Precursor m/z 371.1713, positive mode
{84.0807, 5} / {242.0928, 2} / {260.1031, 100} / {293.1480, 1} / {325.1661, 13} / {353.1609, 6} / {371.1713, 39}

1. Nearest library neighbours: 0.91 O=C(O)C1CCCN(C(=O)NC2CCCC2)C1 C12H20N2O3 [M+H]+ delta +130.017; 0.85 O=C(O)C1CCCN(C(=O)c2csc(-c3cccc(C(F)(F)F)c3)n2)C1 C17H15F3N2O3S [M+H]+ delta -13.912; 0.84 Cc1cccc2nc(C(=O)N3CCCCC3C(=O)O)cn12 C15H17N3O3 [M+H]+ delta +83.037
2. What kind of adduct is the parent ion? [M+H]+
3. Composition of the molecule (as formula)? C19H22N4O4
4. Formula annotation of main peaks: 353.1609 C19H21N4O3+; 325.1661 C18H21N4O2+; 84.0807 C5H10N+
5. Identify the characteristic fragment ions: 84.0807 = tetrahydropyridinium (piperidine type)
6. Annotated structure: O=C(CCn1ccnc1)Nc1cccc(C(=O)N2CCCCC2C(=O)O)c1
7. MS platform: Orbitrap ID-X
8. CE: 20% (normalized)
